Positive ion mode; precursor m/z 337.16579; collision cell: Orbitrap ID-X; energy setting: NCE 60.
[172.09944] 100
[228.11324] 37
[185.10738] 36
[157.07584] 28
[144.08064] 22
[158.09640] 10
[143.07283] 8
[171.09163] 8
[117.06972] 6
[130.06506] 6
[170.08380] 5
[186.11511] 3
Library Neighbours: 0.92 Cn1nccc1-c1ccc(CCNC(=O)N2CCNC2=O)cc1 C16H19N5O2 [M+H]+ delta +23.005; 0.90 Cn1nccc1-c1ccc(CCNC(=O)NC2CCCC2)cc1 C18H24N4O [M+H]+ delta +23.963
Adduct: [M+H]+
Formula: C19H20N4O2
Precursor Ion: C19H21N4O2+
Groups: amide, benzene ring, pyrazole
Smiles: Cn1nccc1-c1ccc(CCNC(=O)c2cc(C3CC3)on2)cc1
Name: 5-cyclopropyl-N-{2-[4-(1-methyl-1H-pyrazol-5-yl)phenyl]ethyl}-1,2-oxazole-3-carboxamide
